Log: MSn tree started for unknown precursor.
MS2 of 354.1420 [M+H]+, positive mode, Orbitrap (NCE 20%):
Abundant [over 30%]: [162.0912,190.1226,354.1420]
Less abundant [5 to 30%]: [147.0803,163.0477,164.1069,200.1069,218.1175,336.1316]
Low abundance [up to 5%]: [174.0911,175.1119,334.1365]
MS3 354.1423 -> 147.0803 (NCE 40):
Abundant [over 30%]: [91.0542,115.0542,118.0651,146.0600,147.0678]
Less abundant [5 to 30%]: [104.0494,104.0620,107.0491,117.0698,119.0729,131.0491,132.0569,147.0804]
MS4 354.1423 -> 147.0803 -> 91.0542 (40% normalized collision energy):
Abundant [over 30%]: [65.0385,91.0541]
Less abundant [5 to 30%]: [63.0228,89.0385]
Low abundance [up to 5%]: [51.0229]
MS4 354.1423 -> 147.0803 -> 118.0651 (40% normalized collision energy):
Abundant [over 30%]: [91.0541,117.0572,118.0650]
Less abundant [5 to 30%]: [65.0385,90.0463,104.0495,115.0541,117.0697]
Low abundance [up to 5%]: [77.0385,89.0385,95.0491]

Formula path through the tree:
C17H19F3N3O2+ -(C7H8F3N3O)-> C10H11O+ -(C3H4O)-> C7H7+
Which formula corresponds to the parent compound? C17H18F3N3O2
Structure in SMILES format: C(=O)(C(C)n1ccc(C(F)(F)F)n1)N1CCc2cccc(OC)c2C1
